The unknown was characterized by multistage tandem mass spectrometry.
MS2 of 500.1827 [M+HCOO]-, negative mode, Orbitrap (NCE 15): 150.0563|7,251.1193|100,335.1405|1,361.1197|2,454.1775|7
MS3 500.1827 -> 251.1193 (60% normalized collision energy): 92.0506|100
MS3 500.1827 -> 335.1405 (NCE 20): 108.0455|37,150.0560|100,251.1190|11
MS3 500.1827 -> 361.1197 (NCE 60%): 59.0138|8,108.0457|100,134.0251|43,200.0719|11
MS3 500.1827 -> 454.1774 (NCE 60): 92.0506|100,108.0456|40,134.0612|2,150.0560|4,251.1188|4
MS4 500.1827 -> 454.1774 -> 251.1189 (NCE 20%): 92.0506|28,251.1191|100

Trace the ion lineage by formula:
C28H26N3O6- -(C12H11NO5)-> C16H15N2O-
C28H26N3O6- -(C8H7NO3)-> C20H19N2O3-
C28H26N3O6- -(C7H9NO2)-> C21H17N2O4-
C28H26N3O6- -(CH2O2)-> C27H24N3O4- -(C11H9NO3)-> C16H15N2O-
1. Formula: C27H25N3O4
2. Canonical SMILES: CC(=O)N1CC(C(=O)N2c3ccccc3CCC2C(=O)Nc2ccccc2)Oc2ccccc21
3. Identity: 1-(4-acetyl-3,4-dihydro-2H-1,4-benzoxazine-2-carbonyl)-N-phenyl-1,2,3,4-tetrahydroquinoline-2-carboxamide
